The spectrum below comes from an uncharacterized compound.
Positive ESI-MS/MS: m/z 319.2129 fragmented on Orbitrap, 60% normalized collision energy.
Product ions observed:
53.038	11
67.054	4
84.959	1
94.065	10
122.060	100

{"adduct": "[M+H]+", "formula": "C17H26N4O2", "name": "N-CYCLOPENTYL-4-[(6-METHOXYPYRIDIN-3-YL)METHYL]PIPERAZINE-1-CARBOXAMIDE", "smiles": "COc1ccc(CN2CCN(C(=O)NC3CCCC3)CC2)cn1"}
